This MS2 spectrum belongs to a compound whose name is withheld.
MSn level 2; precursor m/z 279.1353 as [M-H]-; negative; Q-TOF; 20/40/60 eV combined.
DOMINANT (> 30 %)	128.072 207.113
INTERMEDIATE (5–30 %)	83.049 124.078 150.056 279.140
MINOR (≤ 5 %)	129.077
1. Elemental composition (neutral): C14H20N2O4
2. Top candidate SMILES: Cc1noc(C)c1CCC(=O)N(CCC(=O)O)C1CC1
